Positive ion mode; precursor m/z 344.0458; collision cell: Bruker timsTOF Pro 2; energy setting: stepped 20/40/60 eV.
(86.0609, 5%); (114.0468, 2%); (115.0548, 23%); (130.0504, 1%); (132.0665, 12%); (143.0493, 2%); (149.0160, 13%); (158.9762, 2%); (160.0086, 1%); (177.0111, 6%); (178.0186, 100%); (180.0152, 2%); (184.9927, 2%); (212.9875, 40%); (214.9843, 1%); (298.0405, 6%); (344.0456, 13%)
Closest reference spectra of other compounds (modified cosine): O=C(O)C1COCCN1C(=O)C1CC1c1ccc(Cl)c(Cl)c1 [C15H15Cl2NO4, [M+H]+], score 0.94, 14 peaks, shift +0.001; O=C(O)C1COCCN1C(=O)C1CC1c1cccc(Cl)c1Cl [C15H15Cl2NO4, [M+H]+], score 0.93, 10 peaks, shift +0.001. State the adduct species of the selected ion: [M+H]+. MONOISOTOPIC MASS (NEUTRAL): 343.0378. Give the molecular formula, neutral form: C15H15Cl2NO4. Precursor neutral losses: CH2O2 (formic acid (or H2O + CO)) to 298.0405. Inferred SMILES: O=C(O)C1CN(C(=O)C2CC2c2ccc(Cl)cc2Cl)CCO1.
